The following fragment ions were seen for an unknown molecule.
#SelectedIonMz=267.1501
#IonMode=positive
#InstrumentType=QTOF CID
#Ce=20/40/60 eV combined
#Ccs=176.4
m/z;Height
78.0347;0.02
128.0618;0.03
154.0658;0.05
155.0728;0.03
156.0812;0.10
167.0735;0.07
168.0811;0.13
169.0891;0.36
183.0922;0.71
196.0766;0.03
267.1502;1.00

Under [M+H]+, neutral M equals 267.1501 - 1.0073 = 266.1428 Da.
formula_candidates=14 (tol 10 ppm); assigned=C17H18N2O; error=+3.4 ppm; rdbe=10
The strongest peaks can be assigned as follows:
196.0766 C13H10NO+, loss of C4H9N
183.0922 C12H11N2+, loss of C5H8O
169.0891 C12H11N+, loss of C5H8NO
168.0811 C12H10N+, loss of C5H9NO
167.0735 C12H9N+, loss of C5H10NO
156.0812 C11H10N+, loss of C6H9NO
155.0728 C11H9N+, loss of C6H10NO
154.0658 C11H8N+, loss of C6H11NO
Fragment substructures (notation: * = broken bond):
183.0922 *NCc1ccc(-c2cccnc2)cc1
169.0891 *Cc1ccc(-c2cccnc2)cc1
168.0811 *Cc1ccc(-c2cccnc2)cc1
167.0735 *Cc1ccc(-c2cccnc2)cc1
Spectrum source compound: C=CCCC(=O)NCc1ccc(-c2cccnc2)cc1, C17H18N2O.
